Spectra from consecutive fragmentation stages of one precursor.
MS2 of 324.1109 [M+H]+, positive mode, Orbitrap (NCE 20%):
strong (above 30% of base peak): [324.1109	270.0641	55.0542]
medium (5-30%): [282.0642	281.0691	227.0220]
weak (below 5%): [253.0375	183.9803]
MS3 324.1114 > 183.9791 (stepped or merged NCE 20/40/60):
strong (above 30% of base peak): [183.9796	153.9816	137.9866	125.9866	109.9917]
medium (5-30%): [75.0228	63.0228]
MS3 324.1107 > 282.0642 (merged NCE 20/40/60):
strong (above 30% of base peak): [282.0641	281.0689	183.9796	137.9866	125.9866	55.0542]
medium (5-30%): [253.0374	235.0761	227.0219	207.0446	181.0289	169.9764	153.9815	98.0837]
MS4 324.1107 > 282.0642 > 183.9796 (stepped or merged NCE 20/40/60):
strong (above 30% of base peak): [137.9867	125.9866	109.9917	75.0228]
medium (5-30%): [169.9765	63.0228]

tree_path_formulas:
C15H19ClN3O3+ -(C8H16N2)-> C7H3ClNO3+
C15H19ClN3O3+ -(C3H6)-> C12H13ClN3O3+ -(C5H10N2)-> C7H3ClNO3+
Q: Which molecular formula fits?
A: C15H18ClN3O3
Q: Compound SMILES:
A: c1c([N+](=O)[O-])ccc(C(=O)N2CCN(CC3CC3)CC2)c1Cl
